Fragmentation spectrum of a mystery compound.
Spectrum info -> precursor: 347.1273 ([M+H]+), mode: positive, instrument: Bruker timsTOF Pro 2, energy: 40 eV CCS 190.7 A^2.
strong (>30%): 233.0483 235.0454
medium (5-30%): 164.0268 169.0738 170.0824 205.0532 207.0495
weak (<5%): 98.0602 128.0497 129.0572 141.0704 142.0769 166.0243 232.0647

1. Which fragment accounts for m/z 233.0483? C12H10ClN2O+
2. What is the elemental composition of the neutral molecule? C17H19ClN4O2
3. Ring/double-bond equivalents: 10
4. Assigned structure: Cc1nn(-c2ccc(C(=O)NC3(C)CCNC3=O)cc2)c(C)c1Cl
5. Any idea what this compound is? 4-(4-chloro-3,5-dimethyl-1H-pyrazol-1-yl)-N-(3-methyl-2-oxopyrrolidin-3-yl)benzamide
